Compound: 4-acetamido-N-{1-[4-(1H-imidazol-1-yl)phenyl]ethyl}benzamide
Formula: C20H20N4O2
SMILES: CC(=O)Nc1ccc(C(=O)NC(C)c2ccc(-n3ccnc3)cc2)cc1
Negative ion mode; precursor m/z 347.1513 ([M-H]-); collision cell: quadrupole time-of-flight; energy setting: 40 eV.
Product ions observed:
	92.0518 ... 0.37
	118.0291 ... 0.09
	133.0538 ... 1.00
	134.0480 ... 0.09
	135.0558 ... 0.04
	143.0625 ... 0.03
	161.0345 ... 0.06
	169.0753 ... 0.04
	177.0667 ... 0.03
	305.1417 ... 0.10
	347.1517 ... 0.24
CCS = 201.5
